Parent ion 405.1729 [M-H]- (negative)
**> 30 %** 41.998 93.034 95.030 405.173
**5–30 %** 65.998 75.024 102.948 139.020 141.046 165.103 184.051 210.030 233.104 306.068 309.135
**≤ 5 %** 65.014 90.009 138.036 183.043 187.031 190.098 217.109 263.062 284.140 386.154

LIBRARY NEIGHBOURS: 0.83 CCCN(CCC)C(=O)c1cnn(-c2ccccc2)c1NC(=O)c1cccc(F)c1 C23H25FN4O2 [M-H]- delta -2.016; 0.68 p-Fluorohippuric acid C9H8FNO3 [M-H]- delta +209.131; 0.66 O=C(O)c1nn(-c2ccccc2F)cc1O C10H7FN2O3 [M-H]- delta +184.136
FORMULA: C23H23FN4O2
DIAGNOSTIC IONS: 41.998 = cyanate
SMILES: O=C(Nc1c(C(=O)N2CCCCCC2)cnn1-c1ccccc1)c1cccc(F)c1
INSTRUMENT: Orbitrap ID-X
COLLISION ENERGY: NCE 60%
